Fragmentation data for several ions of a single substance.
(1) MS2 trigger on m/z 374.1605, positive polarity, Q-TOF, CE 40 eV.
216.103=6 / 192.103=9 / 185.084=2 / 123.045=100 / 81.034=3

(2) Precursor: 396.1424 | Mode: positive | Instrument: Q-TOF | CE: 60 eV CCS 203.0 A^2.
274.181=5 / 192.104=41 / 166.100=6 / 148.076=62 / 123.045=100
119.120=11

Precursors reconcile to 373.1532 from 374.1605 as [M+H]+; 373.1532 from 396.1424 as [M+Na]+.
- Neutral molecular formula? C20H23NO6
- Product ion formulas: from the [M+H]+ precursor, 216.103 C13H14NO2+, 192.103 C11H14NO2+, 123.045 C7H7O2+
- Report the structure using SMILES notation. COc1cc2c(cc1OC)C(CC(=O)O)N(C(=O)c1cc(C)oc1C)CC2
